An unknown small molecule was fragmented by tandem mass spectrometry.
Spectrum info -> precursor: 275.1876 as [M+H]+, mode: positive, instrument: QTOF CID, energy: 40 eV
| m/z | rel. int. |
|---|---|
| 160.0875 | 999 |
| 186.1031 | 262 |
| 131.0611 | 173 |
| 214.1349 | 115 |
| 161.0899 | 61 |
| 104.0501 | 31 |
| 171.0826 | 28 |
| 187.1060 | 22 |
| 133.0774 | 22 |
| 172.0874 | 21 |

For [M+H]+ the neutral molecule weighs 275.1876 - 1.0073 = 274.1803.
With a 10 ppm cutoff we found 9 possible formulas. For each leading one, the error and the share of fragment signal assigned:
C12H23FN4O2 -0.7 ppm, 7%
C15H22N4O +3.5 ppm, 95%
C10H22F4N4 +8.3 ppm, 23%
C8H19FN10 +9.1 ppm, 82%
Top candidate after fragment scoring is C15H22N4O at +3.5 ppm with RDBE 7.
Proposed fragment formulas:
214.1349 C13H16N3+, loss of C2H7NO
186.1031 C11H12N3+, loss of C4H11NO
160.0875 C9H10N3+, loss of C6H13NO
131.0611 C8H7N2+, loss of C7H16N2O
104.0501 C7H6N+, loss of C8H17N3O
Compound: Cc1cc(N2CCC(NCCO)CC2)c(C#N)c(C)n1; Formula: C15H22N4O
